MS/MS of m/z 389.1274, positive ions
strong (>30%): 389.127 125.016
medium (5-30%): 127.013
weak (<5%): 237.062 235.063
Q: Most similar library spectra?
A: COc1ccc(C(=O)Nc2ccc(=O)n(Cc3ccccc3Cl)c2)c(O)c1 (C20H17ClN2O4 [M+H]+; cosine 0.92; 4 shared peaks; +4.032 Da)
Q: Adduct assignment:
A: [M+H]+
Q: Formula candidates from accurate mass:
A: C11H23ClFN6O4P (+2.6 ppm), C20H21ClN2O4 (+2.9 ppm), C12H22ClF5N2O4 (+3.3 ppm); 151 CHNOPSFCl formulas within 10 ppm
Q: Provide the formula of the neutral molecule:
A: C20H21ClN2O4
Q: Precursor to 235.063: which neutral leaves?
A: C8H10O3
Q: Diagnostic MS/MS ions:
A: 125.016 = chlorobenzyl
Q: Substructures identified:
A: ester; amide; methoxy; benzene ring; pyridine; aryl chloride
Q: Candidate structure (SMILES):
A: COC(=O)C1(C)CC(C(=O)Nc2ccc(=O)n(Cc3ccc(Cl)cc3)c2)C1
Q: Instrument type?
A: Bruker timsTOF Pro 2
Q: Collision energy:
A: 20 eV
Q: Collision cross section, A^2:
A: 204.7
